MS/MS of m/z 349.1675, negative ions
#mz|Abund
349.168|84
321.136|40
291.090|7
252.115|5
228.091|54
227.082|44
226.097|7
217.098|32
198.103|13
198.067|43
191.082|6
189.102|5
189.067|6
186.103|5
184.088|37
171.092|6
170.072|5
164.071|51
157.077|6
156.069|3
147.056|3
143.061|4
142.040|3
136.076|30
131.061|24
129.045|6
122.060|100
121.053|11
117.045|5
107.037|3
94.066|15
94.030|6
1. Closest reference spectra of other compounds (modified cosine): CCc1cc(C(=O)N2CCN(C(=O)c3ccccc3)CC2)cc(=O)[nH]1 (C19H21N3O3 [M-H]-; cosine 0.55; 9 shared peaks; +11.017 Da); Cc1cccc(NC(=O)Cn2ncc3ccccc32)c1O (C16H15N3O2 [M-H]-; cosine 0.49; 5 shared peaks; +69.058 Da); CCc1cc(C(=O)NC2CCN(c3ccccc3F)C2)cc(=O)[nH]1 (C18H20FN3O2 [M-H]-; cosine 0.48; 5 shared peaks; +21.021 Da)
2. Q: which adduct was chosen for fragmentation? [M-H]-
3. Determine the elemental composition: C20H22N4O2
4. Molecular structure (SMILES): CCc1cc(C(=O)N2CCCC2c2nc3ccccc3n2C)cc(=O)[nH]1
5. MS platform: Bruker timsTOF Pro 2
6. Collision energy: 40 eV
7. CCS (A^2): 189.8
